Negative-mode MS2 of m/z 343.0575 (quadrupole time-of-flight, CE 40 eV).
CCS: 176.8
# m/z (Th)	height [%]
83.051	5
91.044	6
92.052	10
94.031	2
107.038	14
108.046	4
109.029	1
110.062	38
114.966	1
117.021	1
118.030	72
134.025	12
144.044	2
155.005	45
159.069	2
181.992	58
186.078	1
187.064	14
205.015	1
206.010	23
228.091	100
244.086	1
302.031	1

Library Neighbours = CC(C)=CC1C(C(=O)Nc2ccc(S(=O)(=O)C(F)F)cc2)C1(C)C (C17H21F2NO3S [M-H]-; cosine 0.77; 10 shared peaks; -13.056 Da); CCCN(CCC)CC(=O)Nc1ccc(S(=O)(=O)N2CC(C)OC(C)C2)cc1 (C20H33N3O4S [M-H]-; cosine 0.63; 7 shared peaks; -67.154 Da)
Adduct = [M-H]-
Candidate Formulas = C14H14F2N2O4S (+1.6 ppm), C17H11ClF2N4 (+2.2 ppm), C11H21ClN2O4S2 (+4.8 ppm); 118 CHNOPSFCl formulas within 10 ppm
Formula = C14H14F2N2O4S
Rdbe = 8
Groups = amide; sulfone; benzene ring
Smiles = Cc1noc(C)c1CC(=O)Nc1ccc(S(=O)(=O)C(F)F)cc1
